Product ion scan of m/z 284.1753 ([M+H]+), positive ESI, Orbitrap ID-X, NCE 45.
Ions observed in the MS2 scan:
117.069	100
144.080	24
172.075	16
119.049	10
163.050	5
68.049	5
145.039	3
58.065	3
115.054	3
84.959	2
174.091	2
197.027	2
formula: C17H21N3O
smiles: CCc1cccc(CC(=O)NC2CCCc3cn[nH]c32)c1
